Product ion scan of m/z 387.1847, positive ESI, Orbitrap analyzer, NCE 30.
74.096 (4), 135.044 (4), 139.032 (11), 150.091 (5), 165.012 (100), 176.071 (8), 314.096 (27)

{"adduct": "[M+H]+", "neutral_mass": "386.1776", "formula": "C20H26N4O2S", "neutral_losses": "C4H11N (diethylamine) to 314.096", "groups": "amide, methoxy, tertiary amine, benzene ring, imidazole, thiazole", "name": "N-[2-(diethylamino)-2-(3-methoxyphenyl)ethyl]-3-methylimidazo[2,1-b][1,3]thiazole-2-carboxamide", "smiles": "CCN(CC)C(CNC(=O)c1sc2nccn2c1C)c1cccc(OC)c1"}
